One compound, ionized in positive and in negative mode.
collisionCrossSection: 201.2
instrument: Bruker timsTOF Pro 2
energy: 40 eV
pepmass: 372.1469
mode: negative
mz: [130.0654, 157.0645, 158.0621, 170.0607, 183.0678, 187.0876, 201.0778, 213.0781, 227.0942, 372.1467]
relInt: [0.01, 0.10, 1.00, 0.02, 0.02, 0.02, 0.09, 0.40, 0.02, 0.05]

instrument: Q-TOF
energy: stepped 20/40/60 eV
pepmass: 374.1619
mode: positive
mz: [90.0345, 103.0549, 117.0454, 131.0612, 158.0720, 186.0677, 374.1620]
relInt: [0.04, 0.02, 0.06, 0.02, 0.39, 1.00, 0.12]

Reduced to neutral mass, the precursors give 373.1542 from 372.1469 as [M-H]-, 373.1546 from 374.1619 as [M+H]+.
Q: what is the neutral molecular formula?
C21H19N5O2
Fragment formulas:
from the [M+H]+ precursor, 186.0677 C10H8N3O+; 158.0720 C9H8N3+; 90.0345 C6H4N+
Structure, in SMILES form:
Cc1nnc(-c2ccc(C(=O)N3CCC4(C3)C(=O)Nc3ccccc34)cc2)[nH]1
